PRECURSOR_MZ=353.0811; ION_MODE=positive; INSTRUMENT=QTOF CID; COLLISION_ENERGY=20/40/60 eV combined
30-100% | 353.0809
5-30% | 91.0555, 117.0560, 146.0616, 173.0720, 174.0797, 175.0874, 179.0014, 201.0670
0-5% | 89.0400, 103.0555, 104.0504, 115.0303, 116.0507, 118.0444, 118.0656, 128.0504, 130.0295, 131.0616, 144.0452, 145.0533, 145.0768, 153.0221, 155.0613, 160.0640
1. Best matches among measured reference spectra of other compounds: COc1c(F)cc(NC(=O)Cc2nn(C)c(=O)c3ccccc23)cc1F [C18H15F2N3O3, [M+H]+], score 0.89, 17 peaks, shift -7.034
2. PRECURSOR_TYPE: [M+H]+
3. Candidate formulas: C14H22FO3PS2 (+1.8 ppm), C18H13ClN4O2 (+3.2 ppm), C11H7F3N10O (-5.2 ppm), C15H17ClN4O2S (-6.4 ppm), C9H21ClN2O8S (+8.8 ppm); 133 CHNOPSFCl formulas within 10 ppm
4. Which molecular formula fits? C18H13ClN4O2
5. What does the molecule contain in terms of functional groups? amide; nitrile; benzene ring; aryl chloride
6. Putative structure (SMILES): Cn1nc(CC(=O)Nc2ccc(C#N)c(Cl)c2)c2ccccc2c1=O
